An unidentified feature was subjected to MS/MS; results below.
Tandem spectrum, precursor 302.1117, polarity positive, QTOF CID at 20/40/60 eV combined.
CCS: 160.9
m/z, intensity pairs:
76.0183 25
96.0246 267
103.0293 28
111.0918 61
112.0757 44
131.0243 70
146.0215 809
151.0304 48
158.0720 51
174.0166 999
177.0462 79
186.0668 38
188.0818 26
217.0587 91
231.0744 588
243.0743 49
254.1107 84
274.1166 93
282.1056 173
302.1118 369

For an [M+H]+ ion, the uncharged species has mass 302.1117 - 1.0073 = 301.1044 Da.
Exam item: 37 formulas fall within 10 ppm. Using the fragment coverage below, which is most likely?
C8H20FN5O2S2 +0.6 ppm, 83%
C8H20N3O7P +1.8 ppm, 78%
C13H14F3N3O2 +2.0 ppm, 99%
C11H11N9O2 +2.8 ppm, 84%
The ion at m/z 282.1056 discriminates the candidates: C13H14F3N3O2 gives C13H14F2N3O2+, while C11H11N9O2 offers no subformula.
C13H14F3N3O2 (+2.0 ppm, RDBE 7) gives the best fit to the product ions.
With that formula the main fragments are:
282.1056 C13H14F2N3O2+, loss of hydrogen fluoride (FH)
274.1166 C12H15F3N3O+, loss of carbon monoxide (CO)
231.0744 C10H10F3N2O+, loss of C3H5NO
217.0587 C9H8F3N2O+, loss of C4H7NO
177.0462 C9H6FN2O+, loss of C4H9F2NO
174.0166 C7H3F3NO+, loss of C6H12N2O
146.0215 C6H3F3N+, loss of C7H12N2O2
131.0243 C7H3N2O+, loss of C6H12F3NO
111.0918 C6H11N2+, loss of C7H4F3NO2
Fragment-to-structure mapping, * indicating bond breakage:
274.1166 *C(C)N(CCN(*)C)C(=O)c1cccnc1C(F)(F)F
231.0744 *CN(C(=O)c1cccnc1C(F)(F)F)C(*)C
174.0166 *C(=O)c1cccnc1C(F)(F)F
146.0215 *c1cccnc1C(F)(F)F
Confirmed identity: 1,3-dimethyl-4-[2-(trifluoromethyl)pyridine-3-carbonyl]piperazin-2-one, C13H14F3N3O2, CC1C(=O)N(C)CCN1C(=O)c1cccnc1C(F)(F)F
